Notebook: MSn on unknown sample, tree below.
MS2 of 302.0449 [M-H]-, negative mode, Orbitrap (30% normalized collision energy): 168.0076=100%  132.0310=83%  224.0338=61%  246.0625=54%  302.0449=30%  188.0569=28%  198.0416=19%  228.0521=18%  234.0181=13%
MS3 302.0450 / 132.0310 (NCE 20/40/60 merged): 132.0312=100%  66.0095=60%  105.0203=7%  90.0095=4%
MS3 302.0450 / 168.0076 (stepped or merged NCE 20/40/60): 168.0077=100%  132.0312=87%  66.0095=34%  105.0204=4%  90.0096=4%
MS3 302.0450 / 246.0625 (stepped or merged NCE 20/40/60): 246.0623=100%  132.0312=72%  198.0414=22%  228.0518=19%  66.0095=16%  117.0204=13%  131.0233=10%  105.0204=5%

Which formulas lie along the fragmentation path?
C10H10ClFN5O3-, minus C5H8ClFO3 gives C5H2N5-
C10H10ClFN5O3-, minus C5H7FO3 gives C5H3ClN5-
C10H10ClFN5O3-, minus ClFH2 gives C10H8N5O3-
Formula: C10H11ClFN5O3
Class: Purine nucleosides / Purine 2-deoxyribonucleosides
Smiles: Nc1nc(Cl)nc2c1ncn2C1OC(CO)C(O)C1F
Name: Clofarabine
